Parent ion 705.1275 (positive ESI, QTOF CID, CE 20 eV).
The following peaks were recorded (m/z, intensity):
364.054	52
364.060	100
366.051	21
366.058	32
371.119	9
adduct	[2M+Na]+
formula	C16H12ClN5O2
precursor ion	C32H24Cl2N10NaO4+
